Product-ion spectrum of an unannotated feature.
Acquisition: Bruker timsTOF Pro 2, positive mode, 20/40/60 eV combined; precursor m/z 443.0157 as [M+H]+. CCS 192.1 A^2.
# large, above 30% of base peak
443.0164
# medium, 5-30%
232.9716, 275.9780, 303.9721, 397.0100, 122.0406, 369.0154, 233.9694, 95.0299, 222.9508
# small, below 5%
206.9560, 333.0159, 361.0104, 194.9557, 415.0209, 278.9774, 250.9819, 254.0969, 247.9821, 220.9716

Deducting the [M+H]+ adduct from the precursor gives 443.0157 - 1.0073 = 442.0084 Da.
The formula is C19H12BrFN4O3 (+1.7 ppm, RDBE 15).
Assigned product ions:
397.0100 C18H11BrFN4O+, loss of formic acid (or H2O + CO) (CH2O2)
369.0154 C17H11BrFN4+, loss of C2H2O3
95.0299 C6H4F+, loss of C13H9BrN4O3
Product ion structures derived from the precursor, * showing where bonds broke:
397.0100 *CCc1nc2ccc(Br)cc2c2nc(=O)c(-c3ccc(F)cc3)nn12
95.0299 *c1ccc(F)cc1
Conclusion: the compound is O=C(O)CCc1nc2ccc(Br)cc2c2nc(=O)c(-c3ccc(F)cc3)nn12, formula C19H12BrFN4O3.
